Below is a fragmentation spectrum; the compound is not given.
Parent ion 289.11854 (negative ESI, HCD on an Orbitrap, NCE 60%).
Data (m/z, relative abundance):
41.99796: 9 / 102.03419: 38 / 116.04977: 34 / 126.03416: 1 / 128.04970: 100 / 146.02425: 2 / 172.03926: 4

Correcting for [M-H]-, the parent compound comes out at 289.11854 + 1.0073 = 290.1258 Da.
14 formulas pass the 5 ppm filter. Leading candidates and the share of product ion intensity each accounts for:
C8H15FN8O3 +2.4 ppm, 99%
C15H18N2O4 -2.9 ppm, 99%
C6H17F3N8S +3.2 ppm, 93%
Parsimony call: C15H18N2O4 (-2.9 ppm, RDBE 8) beats C8H15FN8O3, which covers the fragments equally but needs more heteroatom kinds.
Taking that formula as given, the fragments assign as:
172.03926 C10H6NO2-, loss of C5H11NO2
128.04970 C9H6N-, loss of C6H11NO4
116.04977 C8H6N-, loss of C7H11NO4
102.03419 C7H4N-, loss of C8H13NO4
41.99796 CNO-, loss of C14H17NO3; cyanate
Suggested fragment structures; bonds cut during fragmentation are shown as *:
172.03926 *C(Cc1ccc(C#N)cc1)C(=O)O
128.04970 *C(*)Cc1ccc(C#N)cc1
116.04977 *Cc1ccc(C#N)cc1
102.03419 *c1ccc(C#N)cc1
Pretty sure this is CC(C)(C)OC(=O)NC(Cc1ccc(C#N)cc1)C(=O)O - formula checks out as C15H18N2O4.
What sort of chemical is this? Carboxylic acids and derivatives
